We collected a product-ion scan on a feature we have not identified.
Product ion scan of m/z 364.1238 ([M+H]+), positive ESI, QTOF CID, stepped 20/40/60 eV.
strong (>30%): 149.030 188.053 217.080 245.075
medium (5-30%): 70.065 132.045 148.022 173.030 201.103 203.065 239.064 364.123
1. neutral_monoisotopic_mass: 363.1154
2. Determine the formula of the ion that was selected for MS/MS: C19H18N5OS+
3. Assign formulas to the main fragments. 245.075 C13H13N2OS+; 217.080 C12H13N2S+; 149.030 C8H7NS+
4. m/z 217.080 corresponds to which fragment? C12H13N2S+
5. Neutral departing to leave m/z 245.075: C6H5N3
6. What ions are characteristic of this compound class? 70.065 = pyrrolinium (proline/pyrrolidine immonium)
7. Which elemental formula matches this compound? C19H17N5OS
8. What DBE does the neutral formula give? 14
9. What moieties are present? amide; benzene ring; pyrrolidine; thiazole
10. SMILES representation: O=C(Cn1nnc2ccccc21)N1CCCC1c1nc2ccccc2s1
